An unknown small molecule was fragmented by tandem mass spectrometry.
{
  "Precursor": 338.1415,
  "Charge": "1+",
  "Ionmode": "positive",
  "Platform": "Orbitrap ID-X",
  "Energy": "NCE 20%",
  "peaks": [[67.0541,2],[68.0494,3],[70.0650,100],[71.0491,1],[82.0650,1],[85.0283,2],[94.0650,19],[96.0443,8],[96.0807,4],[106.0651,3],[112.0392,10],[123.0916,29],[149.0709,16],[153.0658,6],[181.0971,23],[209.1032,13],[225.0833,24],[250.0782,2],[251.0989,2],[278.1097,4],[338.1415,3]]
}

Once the [M+H]+ adduct is accounted for, M = 338.1415 - 1.0073 = 337.1342 Da.
Mass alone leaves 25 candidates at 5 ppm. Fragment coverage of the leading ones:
C11H24N5O3PS +1.4 ppm, 91%
C15H17F2N5O2 -2.4 ppm, 100%
C10H20FN7O3S +2.9 ppm, 98%
C16H21FN3O2P -3.9 ppm, 94%
C17H21ClFN3O -4.4 ppm, 90%
The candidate C15H17F2N5O2 wins on explained fragment intensity; error -2.4 ppm, RDBE 9.
With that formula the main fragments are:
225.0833 C11H11F2N2O+, loss of C4H7N3O
209.1032 C9H13N4O2+, loss of C6H5F2N
149.0709 C8H9N2O+, loss of C7H9F2N3O
96.0443 C5H6NO+, loss of C10H12F2N4O
70.0650 C4H8N+, loss of C11H10F2N4O2; pyrrolinium (proline/pyrrolidine immonium)
68.0494 C4H6N+, loss of C11H12F2N4O2
Fragment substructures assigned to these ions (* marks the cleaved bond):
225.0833 *C1CCN(C(=O)Nc2c(F)cccc2F)C1
209.1032 *C(=O)N1CCC(n2cc(COC)nn2)C1
96.0443 *C(=O)N1CCC(*)C1
70.0650 *C1CCN(*)C1
Hence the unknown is COCc1cn(C2CCN(C(=O)Nc3c(F)cccc3F)C2)nn1, corresponding to C15H17F2N5O2.
